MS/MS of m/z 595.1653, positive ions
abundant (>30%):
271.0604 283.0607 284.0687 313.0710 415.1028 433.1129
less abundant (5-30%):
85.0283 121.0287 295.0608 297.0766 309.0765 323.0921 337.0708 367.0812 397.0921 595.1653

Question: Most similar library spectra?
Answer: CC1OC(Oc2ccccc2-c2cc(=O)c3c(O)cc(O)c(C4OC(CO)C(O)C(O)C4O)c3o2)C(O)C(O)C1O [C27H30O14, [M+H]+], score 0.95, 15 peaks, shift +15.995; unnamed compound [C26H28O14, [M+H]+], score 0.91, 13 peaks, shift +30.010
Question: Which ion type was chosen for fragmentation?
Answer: [M+H]+
Question: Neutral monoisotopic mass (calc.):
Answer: 594.1585
Question: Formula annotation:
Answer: C27H30O15
Question: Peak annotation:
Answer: 433.1129 C21H21O10+; 415.1028 C21H19O9+; 313.0710 C17H13O6+; 283.0607 C16H11O5+; 271.0604 C15H11O5+
Question: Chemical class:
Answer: Flavonoid glycosides
Question: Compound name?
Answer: Vicenin 2
Question: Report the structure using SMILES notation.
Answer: O=c1cc(-c2ccc(O)cc2)oc2c(C3OC(CO)C(O)C(O)C3O)c(O)c(C3OC(CO)C(O)C(O)C3O)c(O)c12
Question: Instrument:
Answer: Orbitrap ID-X
Question: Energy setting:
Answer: NCE 20/30/60 merged
